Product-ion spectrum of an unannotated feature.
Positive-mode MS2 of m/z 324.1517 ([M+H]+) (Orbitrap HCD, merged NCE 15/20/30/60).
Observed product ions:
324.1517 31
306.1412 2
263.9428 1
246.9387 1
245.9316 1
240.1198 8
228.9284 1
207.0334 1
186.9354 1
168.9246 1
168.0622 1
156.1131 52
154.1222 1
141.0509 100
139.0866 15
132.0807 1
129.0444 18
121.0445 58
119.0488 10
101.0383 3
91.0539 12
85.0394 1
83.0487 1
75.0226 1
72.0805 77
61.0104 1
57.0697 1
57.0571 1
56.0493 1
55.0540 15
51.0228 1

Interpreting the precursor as [M+H]+ gives M = 324.1517 - 1.0073, i.e. 323.1444 Da.
Formula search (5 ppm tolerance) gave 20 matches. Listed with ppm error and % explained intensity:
C16H19F2N3O2 -0.3 ppm, 98%
C10H21N5O7 +1.0 ppm, 71%
C11H17N9O3 -3.1 ppm, 83%
C13H20F3N3O3 -3.9 ppm, 72%
C9H16F3N9O +4.4 ppm, 92%
Looks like C16H19F2N3O2 is the answer: fragments fit, -0.3 ppm, RDBE 8.
Fragment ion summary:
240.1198 C13H16F2NO+, loss of C3H4N2O
156.1131 C7H14N3O+, loss of C9H6F2O
141.0509 C8H7F2+, loss of C8H13N3O2
139.0866 C7H11N2O+, loss of C9H9F2NO
121.0445 C8H6F+, loss of C8H14FN3O2
101.0383 C8H5+, loss of C8H15F2N3O2
91.0539 C7H7+, loss of C9H13F2N3O2; benzyl/tropylium
72.0805 C4H10N+, loss of C12H10F2N2O2
55.0540 C4H7+, loss of C12H13F2N3O2
Result: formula C16H19F2N3O2, SMILES Cc1noc(C(NC(=O)C(C)c2c(F)cccc2F)C(C)C)n1
